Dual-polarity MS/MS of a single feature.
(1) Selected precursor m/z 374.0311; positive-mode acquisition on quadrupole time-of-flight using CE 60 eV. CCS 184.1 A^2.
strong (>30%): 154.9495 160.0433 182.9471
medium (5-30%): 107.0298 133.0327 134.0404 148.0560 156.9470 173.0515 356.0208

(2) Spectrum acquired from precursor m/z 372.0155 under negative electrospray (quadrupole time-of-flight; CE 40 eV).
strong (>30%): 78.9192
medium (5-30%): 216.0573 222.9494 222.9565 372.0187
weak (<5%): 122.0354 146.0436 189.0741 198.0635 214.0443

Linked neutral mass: 373.0238 from 374.0311 as [M+H]+, 373.0228 from 372.0155 as [M-H]-
Composition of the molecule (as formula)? C17H13BrFN3O
Which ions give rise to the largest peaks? from the [M-H]- precursor, 122.0354 C5H4N3O-; 78.9192 Br-
What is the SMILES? Cc1cc(NC(=O)c2cccc(Br)c2)nn1-c1cccc(F)c1
